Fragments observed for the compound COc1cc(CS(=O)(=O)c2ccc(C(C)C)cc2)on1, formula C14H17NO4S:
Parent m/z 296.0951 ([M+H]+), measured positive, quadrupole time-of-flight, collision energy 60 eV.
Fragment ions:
BIG PEAKS, >30% | 68.9978 [C3HO2+],98.0241 [C4H4NO2+],113.0478 [C5H7NO2+]
MID-SIZE PEAKS, 5-30% | 84.0451 [C4H6NO+],91.0545 [C7H7+],104.0623 [C8H8+],115.0546,117.0704 [C9H9+]
SMALL PEAKS, <5% | 69.9928,70.0295 [C3H4NO+],72.0079,77.0389 [C6H5+],78.0477 [C6H6+],103.0554 [C8H7+],112.0398 [C5H6NO2+],139.0225 [C7H7OS+]
